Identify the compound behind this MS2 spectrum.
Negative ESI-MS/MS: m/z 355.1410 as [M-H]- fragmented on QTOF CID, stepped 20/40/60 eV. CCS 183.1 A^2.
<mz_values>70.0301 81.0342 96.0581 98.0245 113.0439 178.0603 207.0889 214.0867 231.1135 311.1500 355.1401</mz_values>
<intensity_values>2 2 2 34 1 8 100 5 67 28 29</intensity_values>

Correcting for [M-H]-, the parent compound comes out at 355.1410 + 1.0073 = 356.1483 Da.
My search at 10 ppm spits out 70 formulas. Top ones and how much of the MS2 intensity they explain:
C18H20N4O4 -0.5 ppm, 100%
C13H21ClN8O2 +1.9 ppm, 100%
C12H21N8O3P +2.4 ppm, 100%
Rather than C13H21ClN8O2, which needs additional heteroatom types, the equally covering C18H20N4O4 is selected (-0.5 ppm, RDBE 11).
Main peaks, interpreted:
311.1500 C17H19N4O2-, loss of carbon dioxide (CO2)
231.1135 C13H15N2O2-, loss of C5H4N2O2
207.0889 C9H11N4O2-, loss of C9H8O2
178.0603 C8H8N3O2-, loss of C10H11NO2
98.0245 C4H4NO2-, loss of C14H15N3O2
The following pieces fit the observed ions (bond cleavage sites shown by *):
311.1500 *Cn1ccc(NC(=O)C2CC(=O)N(Cc3ccc(C)cc3)C2)n1
231.1135 *NC(=O)C1CC(=O)N(Cc2ccc(C)cc2)C1
Output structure Cc1ccc(CN2CC(C(=O)Nc3ccn(CC(=O)O)n3)CC2=O)cc1, formula C18H20N4O4.
